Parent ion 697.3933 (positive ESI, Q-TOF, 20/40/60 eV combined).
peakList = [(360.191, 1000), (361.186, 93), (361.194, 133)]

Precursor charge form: [2M+Na]+. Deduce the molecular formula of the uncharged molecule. C18H23N7. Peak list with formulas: 360.191 C18H23N7Na+. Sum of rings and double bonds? 11. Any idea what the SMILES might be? Cc1cnccc1C(C)Nc1cnn(Cc2nnc3n2CCCC3)c1.
